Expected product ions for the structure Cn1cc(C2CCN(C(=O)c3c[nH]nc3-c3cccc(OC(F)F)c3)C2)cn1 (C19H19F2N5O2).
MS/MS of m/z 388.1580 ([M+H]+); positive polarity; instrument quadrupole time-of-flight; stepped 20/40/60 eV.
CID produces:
BIG PEAKS, >30% at m/z 368.1517 [C19H19FN5O2+] 388.1587 [C19H20F2N5O2+] 237.0477 [C11H7F2N2O2+] 251.0939.
MID-SIZE PEAKS, 5-30% at m/z 320.1511 [C18H18N5O+] 291.1248 259.0989 273.1143 303.1255 141.0479 277.1114 152.1191.
Ion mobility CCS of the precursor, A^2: 190.2
